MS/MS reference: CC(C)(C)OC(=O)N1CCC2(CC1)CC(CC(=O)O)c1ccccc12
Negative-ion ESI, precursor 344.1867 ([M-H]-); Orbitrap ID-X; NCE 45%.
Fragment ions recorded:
41.9980:5 57.0340:20 73.0652:28 200.1435:5 242.1176:6 244.1332:100 344.1858:7
